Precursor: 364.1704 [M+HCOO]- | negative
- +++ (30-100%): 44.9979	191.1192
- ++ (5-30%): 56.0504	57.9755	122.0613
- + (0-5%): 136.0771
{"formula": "C17H25N3OS", "precursor_ion": "C18H26N3O3S-", "fragments": "191.1192 C11H15N2O-; 136.0771 C8H10NO-; 122.0613 C7H8NO-; 57.9755 CNS-; 56.0504 C3H6N-", "smiles": "COc1cccc(N2CCN(C(=S)NC3CCCC3)CC2)c1", "name": "N-cyclopentyl-4-(3-methoxyphenyl)piperazine-1-carbothioamide", "instrument": "Orbitrap ID-X", "collision_energy": "NCE 60"}
